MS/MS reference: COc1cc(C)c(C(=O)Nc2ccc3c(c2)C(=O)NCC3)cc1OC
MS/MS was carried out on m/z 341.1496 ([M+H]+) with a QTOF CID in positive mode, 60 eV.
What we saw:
+++ (> 30 %)	108.0578 [C7H8O+] 121.0294 136.0529 [C8H8O2+] 151.0764 [C9H11O2+] 179.0712 [C10H11O3+]
++ (5–30 %)	77.0395 [C6H5+] 78.0473 [C6H6+] 79.0553 91.0553 [C7H7+] 93.0344 107.0502 [C7H7O+] 118.0659 [C8H8N+] 123.0449 128.0505 [C9H6N+] 132.0454 [C8H6NO+] 138.0686 [C8H10O2+]
Ion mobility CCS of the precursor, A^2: 191.0
